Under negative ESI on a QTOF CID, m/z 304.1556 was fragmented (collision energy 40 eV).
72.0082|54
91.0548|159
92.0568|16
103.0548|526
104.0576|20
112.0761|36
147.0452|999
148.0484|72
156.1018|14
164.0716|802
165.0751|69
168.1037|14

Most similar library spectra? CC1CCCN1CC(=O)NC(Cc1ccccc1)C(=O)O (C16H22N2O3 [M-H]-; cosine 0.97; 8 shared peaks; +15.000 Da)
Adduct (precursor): [M-H]-
Possible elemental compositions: C17H23NO4 (+0.6 ppm), C13H19N7O2 (+9.4 ppm), C17H24ClN3 (-9.8 ppm); 18 CHNOPSFCl formulas within 10 ppm
What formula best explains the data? C17H23NO4
Peak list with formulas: 164.0716 C9H10NO2-; 147.0452 C9H7O2-; 112.0761 C6H10NO-; 103.0548 C8H7-; 91.0548 C7H7-; 72.0082 C2H2NO2-
Connectivity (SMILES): CC1CCC(CCC(=O)NC(Cc2ccccc2)C(=O)O)O1
